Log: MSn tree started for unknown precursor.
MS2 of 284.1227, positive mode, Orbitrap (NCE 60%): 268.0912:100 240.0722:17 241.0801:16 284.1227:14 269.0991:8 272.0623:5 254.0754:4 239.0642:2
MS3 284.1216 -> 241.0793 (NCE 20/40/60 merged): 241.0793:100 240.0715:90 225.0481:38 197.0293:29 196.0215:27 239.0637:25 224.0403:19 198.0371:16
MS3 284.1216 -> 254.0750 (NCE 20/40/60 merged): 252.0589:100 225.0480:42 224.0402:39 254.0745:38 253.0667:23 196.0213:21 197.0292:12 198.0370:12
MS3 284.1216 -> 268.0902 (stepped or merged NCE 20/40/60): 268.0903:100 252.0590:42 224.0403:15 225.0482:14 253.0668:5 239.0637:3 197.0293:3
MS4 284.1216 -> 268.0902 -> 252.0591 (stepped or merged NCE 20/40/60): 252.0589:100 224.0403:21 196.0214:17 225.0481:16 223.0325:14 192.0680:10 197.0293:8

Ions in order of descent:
C16H18N3S+ -(C2H5N)-> C14H13N2S+
C16H18N3S+ -(C2H6)-> C14H12N3S+
C16H18N3S+ -(CH4)-> C15H14N3S+ -(CH4)-> C14H10N3S+
adduct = [M]+
formula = C16H18N3S+
smiles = N(C)(C)c1ccc2nc3ccc(=[N+](C)C)cc-3sc2c1
